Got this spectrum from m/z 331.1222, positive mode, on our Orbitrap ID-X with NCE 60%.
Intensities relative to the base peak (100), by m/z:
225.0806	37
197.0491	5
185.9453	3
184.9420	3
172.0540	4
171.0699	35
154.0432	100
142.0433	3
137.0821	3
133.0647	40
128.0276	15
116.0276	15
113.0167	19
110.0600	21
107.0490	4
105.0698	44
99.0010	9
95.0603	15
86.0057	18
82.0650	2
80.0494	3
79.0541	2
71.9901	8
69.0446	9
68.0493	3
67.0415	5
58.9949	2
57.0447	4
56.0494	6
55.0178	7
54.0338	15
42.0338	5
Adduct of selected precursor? [M+H]+
Computed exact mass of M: 330.1150
Report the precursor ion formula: C16H19N4O2S+
Which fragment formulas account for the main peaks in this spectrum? 154.0432 C6H8N3S+; 133.0647 C9H9O+; 105.0698 C8H9+
Fragment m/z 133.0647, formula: C9H9O+
From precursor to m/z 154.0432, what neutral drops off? C10H11NO2
Formula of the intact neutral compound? C16H18N4O2S
RDBE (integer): 10
Which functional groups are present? amide, aniline nitrogen, benzene ring
Proposed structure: C1(C(=O)NC2CN(c3nnc(C)s3)C2)CCc2ccccc2O1
